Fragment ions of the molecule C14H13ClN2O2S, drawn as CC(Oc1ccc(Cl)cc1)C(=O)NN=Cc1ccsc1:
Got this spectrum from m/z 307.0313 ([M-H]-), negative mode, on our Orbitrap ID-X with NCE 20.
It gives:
126.0109 356
126.9949 635 C6H4ClO-
198.0318 999 C9H9ClNO2-
235.0092 801
307.0302 56 C14H12ClN2O2S-
